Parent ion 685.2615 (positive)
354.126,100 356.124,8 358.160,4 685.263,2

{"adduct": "[2M+Na]+", "formula": "C17H21N3O2S", "instrument": "Bruker timsTOF Pro 2", "collision_energy": "20 eV", "ccs": "254.5"}
